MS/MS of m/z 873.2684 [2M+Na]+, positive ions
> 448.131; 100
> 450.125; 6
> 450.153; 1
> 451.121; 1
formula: C22H23N3O4S
instrument: Bruker timsTOF Pro 2
collision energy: 20 eV
ccs: 282.4
